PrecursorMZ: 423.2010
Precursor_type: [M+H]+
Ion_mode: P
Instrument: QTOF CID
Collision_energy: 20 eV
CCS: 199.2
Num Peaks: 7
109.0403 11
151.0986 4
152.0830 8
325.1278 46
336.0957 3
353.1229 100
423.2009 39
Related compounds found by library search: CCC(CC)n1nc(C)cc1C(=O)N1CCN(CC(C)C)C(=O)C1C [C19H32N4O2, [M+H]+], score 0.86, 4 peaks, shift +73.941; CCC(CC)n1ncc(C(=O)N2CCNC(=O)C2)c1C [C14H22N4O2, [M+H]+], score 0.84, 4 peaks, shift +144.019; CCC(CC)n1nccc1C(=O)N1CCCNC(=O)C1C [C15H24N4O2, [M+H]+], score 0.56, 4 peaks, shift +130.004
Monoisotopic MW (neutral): 422.1930
Which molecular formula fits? C21H25F3N4O2
For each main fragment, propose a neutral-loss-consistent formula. 353.1229 C16H16F3N4O2+; 325.1278 C15H16F3N4O+
Please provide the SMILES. CCC(CC)n1nc(C)cc1C(=O)N1CCNC(=O)C1c1ccc(C(F)(F)F)cc1
